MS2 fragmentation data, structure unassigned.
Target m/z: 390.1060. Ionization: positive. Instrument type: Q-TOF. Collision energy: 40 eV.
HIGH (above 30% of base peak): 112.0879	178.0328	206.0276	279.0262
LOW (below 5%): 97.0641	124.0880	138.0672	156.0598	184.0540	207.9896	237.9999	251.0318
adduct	[M+H]+
formula	C17H19N5O2S2
smiles	Cc1cc(NC(=O)CSc2nc3sc4c(c3c(=O)n2C)CCC4)n(C)n1
